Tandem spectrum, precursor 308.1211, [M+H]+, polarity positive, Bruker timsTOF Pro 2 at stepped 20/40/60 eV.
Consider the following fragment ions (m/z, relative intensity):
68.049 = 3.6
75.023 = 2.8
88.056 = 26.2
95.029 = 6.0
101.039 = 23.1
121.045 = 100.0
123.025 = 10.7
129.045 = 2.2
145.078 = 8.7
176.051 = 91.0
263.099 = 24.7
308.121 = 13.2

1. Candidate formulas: C8H15F2N9S (-0.3 ppm), C12H16F3N3O3 (-1.8 ppm), C15H15F2N3O2 (+1.9 ppm), C14H17N3O5 (-9.8 ppm); 39 CHNOPSFCl formulas within 10 ppm
2. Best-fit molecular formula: C15H15F2N3O2
3. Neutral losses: CH3NO (formamide (or NH3 + CO)) to 263.099
4. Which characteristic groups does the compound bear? amide, tertiary amine, benzene ring, pyrrolidine, aryl fluoride
5. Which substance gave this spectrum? (2S,4R)-4-fluoro-1-{[5-(3-fluorophenyl)-1,3-oxazol-2-yl]methyl}pyrrolidine-2-carboxamide
6. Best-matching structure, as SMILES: NC(=O)C1CC(F)CN1Cc1ncc(-c2cccc(F)c2)o1
